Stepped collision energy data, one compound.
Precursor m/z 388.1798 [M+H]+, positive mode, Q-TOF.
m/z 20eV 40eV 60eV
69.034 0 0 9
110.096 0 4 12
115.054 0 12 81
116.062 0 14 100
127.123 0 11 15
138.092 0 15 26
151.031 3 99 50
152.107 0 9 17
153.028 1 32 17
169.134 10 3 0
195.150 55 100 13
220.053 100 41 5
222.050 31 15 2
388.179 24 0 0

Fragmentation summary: 220.053 C12H11ClNO+; 195.150 C11H19N2O+; 152.107 C9H14NO+; 138.092 C8H12NO+; 127.123 C7H15N2+; 110.096 C7H12N+. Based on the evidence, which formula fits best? C21H26ClN3O2. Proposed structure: C1CC(NC(=O)C2CC2)CCN1C(C)c1nc(C)c(-c2ccc(Cl)cc2)o1.
